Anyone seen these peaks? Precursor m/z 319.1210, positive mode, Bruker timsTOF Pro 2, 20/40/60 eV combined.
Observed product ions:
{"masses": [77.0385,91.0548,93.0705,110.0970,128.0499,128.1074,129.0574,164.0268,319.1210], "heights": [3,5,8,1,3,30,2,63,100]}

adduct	[M+H]+
formula	C17H19ClN2O2
smiles	O=C(Cc1c[nH]c2ccc(Cl)cc12)N1C2CCC1CC(O)C2
